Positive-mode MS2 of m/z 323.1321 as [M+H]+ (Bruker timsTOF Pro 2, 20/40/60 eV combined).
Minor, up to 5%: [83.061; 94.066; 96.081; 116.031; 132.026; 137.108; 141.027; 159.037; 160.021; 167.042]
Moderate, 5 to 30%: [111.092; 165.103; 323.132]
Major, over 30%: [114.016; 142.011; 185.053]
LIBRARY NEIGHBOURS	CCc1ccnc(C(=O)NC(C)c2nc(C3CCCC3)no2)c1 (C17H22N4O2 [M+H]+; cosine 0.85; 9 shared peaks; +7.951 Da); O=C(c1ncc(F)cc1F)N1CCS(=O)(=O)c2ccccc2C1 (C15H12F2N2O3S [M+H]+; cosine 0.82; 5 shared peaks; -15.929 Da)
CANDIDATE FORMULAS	C15H16F2N4O2 (+2.1 ppm), C14H21ClF2N2O2 (-3.5 ppm), C12H20ClF5N2 (+4.1 ppm), C17H23ClN2S (-6.9 ppm), C8H21F2N4O5P (+9.5 ppm); 51 CHNOPSFCl formulas within 10 ppm
FORMULA	C15H16F2N4O2
SMILES	CC(NC(=O)c1ncc(F)cc1F)c1nc(C2CCCC2)no1
